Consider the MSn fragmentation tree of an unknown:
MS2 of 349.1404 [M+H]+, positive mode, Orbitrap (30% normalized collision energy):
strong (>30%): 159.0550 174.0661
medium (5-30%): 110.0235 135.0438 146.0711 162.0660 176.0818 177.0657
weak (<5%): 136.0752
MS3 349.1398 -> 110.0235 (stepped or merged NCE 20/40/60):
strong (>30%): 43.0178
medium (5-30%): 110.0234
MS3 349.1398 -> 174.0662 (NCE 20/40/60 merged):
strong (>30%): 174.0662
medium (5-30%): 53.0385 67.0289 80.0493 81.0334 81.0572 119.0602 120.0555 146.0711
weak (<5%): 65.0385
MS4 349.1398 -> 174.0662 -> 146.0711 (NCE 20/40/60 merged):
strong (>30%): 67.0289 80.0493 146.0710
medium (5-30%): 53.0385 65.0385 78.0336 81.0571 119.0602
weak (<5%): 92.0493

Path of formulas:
C18H17N6O2+ -(C9H9N3O)-> C9H8N3O+ -(CO)-> C8H8N3+
FORMULA	C18H16N6O2
SMILES	Cn1nc(C(=O)N2CCc3nc4cc[nH]n4c(=O)c3C2)c2ccccc21
